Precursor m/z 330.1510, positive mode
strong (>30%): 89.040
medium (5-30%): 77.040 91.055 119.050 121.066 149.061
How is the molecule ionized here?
[M+H]+
Mass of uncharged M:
329.1427
Identify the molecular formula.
C19H20FNO3
Substructures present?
amide, alcohol, methoxy, benzene ring, pyrrolidine, aryl fluoride
Resolved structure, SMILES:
COCc1cccc(C(=O)N2CC(O)CC2c2ccc(F)cc2)c1
Instrument:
Bruker timsTOF Pro 2
Collision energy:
60 eV
CCS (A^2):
179.6
